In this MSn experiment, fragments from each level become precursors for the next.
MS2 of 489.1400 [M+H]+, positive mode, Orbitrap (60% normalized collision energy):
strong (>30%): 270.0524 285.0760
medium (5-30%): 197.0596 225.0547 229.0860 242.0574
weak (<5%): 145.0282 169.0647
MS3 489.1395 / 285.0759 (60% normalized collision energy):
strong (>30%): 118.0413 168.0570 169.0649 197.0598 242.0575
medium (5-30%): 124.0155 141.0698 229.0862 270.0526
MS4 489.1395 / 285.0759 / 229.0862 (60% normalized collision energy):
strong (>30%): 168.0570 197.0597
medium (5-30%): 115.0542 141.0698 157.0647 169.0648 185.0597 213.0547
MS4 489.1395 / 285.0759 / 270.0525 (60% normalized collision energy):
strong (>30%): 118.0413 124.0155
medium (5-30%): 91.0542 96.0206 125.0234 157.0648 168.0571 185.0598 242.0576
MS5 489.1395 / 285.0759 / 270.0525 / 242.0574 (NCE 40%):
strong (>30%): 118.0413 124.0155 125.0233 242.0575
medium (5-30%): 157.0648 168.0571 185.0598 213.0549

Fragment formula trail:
C24H25O11+, minus C8H12O6 gives C16H13O5+, minus C2O2 gives C14H13O3+
C24H25O11+, minus C8H12O6 gives C16H13O5+, minus CH3 gives C15H10O5+, minus CO gives C14H10O4+
- Elemental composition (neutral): C24H24O11
- Assign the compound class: Isoflavonoid O-glycosides
- SMILES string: c1(OC)cc2c(=O)c(-c3ccc(O)cc3)coc2cc1OC1OC(COC(C)=O)C(O)C(O)C1O
- Known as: 6''-O-ACETYLGLYCITIN
